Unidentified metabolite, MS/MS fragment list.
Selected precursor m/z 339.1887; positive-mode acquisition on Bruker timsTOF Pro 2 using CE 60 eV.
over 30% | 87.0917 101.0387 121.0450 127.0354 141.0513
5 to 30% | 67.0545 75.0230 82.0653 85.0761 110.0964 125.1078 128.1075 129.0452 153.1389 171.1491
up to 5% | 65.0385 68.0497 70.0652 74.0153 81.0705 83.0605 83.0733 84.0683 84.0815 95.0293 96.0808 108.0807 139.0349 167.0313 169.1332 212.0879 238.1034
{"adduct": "[M+H]+", "neutral_mass": "338.1806", "precursor_ion": "C18H25F2N2O2+", "fragments": "141.0513 C8H7F2+; 127.0354 C7H5F2+; 121.0450 C8H6F+; 110.0964 C7H12N+; 101.0387 C8H5+; 87.0917 C4H11N2+; 75.0230 C6H3+; 67.0545 C5H7+", "formula": "C18H24F2N2O2", "rdbe": "7", "groups": "amide, alcohol, tertiary amine, benzene ring, piperazine, aryl fluoride", "smiles": "O=C(CCc1cc(F)ccc1F)N1CCN(C2CCCC2O)CC1"}
